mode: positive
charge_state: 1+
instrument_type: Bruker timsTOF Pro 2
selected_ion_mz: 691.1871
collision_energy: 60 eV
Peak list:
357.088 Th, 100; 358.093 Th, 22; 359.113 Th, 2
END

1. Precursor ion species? [2M+Na]+
2. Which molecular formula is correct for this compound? C16H18N2O4S
3. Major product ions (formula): 357.088 C16H18N2NaO4S+
